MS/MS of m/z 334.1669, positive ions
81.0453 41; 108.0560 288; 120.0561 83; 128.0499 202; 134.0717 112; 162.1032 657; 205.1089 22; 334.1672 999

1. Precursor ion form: [M+H]+
2. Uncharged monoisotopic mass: 333.1590
3. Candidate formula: C19H19N5O
4. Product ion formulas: 162.1032 C9H12N3+, 134.0717 C7H8N3+, 128.0499 C9H6N+, 120.0561 C6H6N3+, 108.0560 C5H6N3+
5. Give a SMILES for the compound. N1(c2cccnn2)CCCC1CNC(=O)c1ccc2ccccc2n1
6. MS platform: Bruker timsTOF Pro 2
7. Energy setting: 20/40/60 eV combined
8. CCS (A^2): 181.7
